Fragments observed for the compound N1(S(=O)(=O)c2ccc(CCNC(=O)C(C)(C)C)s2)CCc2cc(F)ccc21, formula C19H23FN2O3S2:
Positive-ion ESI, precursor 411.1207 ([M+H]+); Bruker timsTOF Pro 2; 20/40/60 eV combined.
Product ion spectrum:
Abundant, 30-100% | 137.064 / 136.056 [C8H7FN+]
Less abundant, 5-30% | 109.045 [C7H6F+]
Low abundance, 0-5% | 276.073 [C11H18NO3S2+] / 411.122 [C19H24FN2O3S2+] / 210.095
